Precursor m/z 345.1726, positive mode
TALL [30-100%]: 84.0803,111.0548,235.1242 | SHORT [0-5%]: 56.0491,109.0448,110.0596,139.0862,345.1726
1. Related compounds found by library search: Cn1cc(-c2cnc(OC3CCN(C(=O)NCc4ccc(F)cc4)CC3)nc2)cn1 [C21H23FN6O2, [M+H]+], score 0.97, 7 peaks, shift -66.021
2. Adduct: [M+H]+
3. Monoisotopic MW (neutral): 344.1649
4. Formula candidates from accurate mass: C19H25N2O2P (-0.1 ppm), C10H23ClF2N8O (+0.5 ppm), C12H29ClN4O3S (+1.3 ppm), C18H21FN4O2 (+1.4 ppm); 24 CHNOPSFCl formulas within 5 ppm
5. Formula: C18H21FN4O2
6. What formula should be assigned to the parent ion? C18H22FN4O2+
7. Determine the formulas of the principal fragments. 235.1242 C13H16FN2O+, 111.0548 C5H7N2O+, 84.0803 C5H10N+
8. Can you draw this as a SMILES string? O(c1ccnc(C)n1)C1CCN(C(=O)NCc2ccc(F)cc2)CC1
9. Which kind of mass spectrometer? Orbitrap ID-X
10. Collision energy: NCE 20%
